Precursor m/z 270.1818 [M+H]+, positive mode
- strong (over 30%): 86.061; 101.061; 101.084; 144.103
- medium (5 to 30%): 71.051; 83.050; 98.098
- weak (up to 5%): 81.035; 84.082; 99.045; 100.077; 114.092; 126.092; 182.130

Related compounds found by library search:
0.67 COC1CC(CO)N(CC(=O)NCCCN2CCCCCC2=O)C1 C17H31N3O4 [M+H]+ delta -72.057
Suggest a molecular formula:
C13H23N3O3
Annotate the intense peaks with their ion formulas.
144.103 C7H14NO2+; 101.084 C5H11NO+; 101.061 C5H9O2+; 86.061 C4H8NO+; 83.050 C5H7O+
What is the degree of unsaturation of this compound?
4
Title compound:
(3-{[(5-tert-butyl-1,2,4-oxadiazol-3-yl)methyl](methyl)amino}oxolan-3-yl)methanol
2D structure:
CN(Cc1noc(C(C)(C)C)n1)C1(CO)CCOC1
Which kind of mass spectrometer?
Bruker timsTOF Pro 2
Energy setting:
40 eV
Collision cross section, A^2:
167.1
